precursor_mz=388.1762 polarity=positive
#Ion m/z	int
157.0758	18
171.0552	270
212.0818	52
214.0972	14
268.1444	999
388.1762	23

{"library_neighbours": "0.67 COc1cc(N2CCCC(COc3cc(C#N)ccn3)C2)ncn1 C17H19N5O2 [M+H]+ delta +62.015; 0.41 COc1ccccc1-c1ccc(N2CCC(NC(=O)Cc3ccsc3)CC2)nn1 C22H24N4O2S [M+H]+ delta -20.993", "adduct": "[M+H]+", "candidate_formulas": "C22H21N5O2 (-1.6 ppm), C21H25NO6 (+1.9 ppm), C16H26ClF4N3O (-2.9 ppm), C11H23F2N7O6 (+2.9 ppm); 42 CHNOPSFCl formulas within 5 ppm", "formula": "C22H21N5O2", "smiles": "N#Cc1ccnc(OCC2CCCN(C(=O)c3cccc(-n4cccn4)c3)C2)c1", "instrument": "Orbitrap ID-X", "collision_energy": "NCE 20"}
